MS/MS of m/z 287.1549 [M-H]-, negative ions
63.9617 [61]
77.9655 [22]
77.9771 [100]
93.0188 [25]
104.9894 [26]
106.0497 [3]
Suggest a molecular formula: C12H24N4O2S
Present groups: sulfonamide
SMILES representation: n1cn(C)c(C(C)NS(=O)(=O)CC(C)C(C)(C)C)n1
Instrument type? Bruker timsTOF Pro 2
Collision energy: 60 eV
CCS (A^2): 180.8
